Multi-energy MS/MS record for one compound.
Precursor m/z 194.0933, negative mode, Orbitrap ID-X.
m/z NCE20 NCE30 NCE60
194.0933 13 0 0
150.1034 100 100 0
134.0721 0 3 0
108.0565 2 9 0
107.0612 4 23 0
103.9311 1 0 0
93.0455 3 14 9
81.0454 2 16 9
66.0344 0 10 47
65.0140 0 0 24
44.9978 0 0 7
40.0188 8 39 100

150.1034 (C8H12N3-) is most intense at low collision energy but is overtaken by 40.0188 (C2H2N-) at high collision energy.
- Precursor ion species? [M-H]-
- Which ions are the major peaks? 150.1034 C8H12N3-, 107.0612 C6H7N2-, 93.0455 C5H5N2-, 81.0454 C4H5N2-, 66.0344 C4H4N-, 65.0140 C3HN2-, 40.0188 C2H2N-
- What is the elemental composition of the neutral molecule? C9H13N3O2
- Can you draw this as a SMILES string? CN1CCCC1c1cc(C(=O)O)n[nH]1
- Name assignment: 5-(1-methylpyrrolidin-2-yl)-1H-pyrazole-3-carboxylic acid
